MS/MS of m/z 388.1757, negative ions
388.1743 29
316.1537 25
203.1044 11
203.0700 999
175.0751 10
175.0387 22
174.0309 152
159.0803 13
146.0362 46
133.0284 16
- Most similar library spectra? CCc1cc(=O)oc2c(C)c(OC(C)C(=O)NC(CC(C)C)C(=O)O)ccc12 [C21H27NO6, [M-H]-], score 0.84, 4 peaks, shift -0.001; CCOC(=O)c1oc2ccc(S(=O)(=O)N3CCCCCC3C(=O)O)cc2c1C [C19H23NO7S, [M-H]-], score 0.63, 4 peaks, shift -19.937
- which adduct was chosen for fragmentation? [M-H]-
- Best-fit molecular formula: C21H27NO6
- Annotated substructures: carboxylic acid; amide; benzene ring
- Any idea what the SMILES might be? CCCc1cc(=O)oc2cc(OC(C)C(=O)NC(CC(C)C)C(=O)O)ccc12
- Instrument: Orbitrap ID-X
- Energy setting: NCE 20/30/60 merged
